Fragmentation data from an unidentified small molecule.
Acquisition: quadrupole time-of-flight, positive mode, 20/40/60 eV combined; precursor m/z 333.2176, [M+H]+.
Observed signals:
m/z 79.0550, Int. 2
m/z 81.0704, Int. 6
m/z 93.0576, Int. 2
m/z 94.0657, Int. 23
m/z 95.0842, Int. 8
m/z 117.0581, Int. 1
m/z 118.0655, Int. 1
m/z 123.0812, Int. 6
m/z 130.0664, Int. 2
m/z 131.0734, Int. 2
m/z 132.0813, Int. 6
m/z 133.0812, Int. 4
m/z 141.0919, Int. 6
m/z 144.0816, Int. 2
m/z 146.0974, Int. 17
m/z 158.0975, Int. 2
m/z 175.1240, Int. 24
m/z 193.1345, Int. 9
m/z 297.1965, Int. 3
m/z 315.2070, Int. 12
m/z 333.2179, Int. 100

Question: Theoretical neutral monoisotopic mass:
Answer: 332.2100
Question: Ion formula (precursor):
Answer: C19H29N2O3+
Question: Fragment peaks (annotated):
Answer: 315.2070 C19H27N2O2+, 193.1345 C11H17N2O+, 175.1240 C11H15N2+, 146.0974 C10H12N+, 94.0657 C6H8N+
Question: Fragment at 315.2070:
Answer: C19H27N2O2+
Question: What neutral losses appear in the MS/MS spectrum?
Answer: H2O (water) to 315.2070
Question: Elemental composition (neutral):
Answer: C19H28N2O3
Question: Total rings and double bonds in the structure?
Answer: 7
Question: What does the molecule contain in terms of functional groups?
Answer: amide, alcohol, pyridine, piperidine
Question: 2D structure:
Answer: CC1CCC(CCC(=O)N2CCC(O)(Cc3ccncc3)CC2)O1
